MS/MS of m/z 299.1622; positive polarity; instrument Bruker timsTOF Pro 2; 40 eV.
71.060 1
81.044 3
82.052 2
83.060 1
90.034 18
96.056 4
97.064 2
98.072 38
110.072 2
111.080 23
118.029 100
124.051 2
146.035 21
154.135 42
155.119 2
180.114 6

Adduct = [M+H]+
Neutral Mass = 298.1542
Formula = C15H18N6O
Fragments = 154.135 C8H16N3+, 146.035 C7H4N3O+, 98.072 C4H8N3+
Groups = amide, benzene ring, pyrazole
Smiles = CC(C)Cc1cc(NC(=O)c2ccc3[nH]nnc3c2)n(C)n1
